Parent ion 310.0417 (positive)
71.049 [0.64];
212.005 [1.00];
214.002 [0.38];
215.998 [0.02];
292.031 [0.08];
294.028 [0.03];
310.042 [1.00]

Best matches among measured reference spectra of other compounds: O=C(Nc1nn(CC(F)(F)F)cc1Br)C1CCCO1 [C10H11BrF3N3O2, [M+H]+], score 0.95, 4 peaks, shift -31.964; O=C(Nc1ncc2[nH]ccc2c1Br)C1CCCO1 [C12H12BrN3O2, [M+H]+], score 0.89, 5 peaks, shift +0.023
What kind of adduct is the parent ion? [M+H]+
Monoisotopic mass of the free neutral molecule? 309.0339
State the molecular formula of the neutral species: C13H12ClN3O2S
Please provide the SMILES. O=C(Nc1nsc(-c2ccccc2Cl)n1)C1CCCO1
MS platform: Bruker timsTOF Pro 2
Which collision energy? 20 eV
CCS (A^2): 164.9
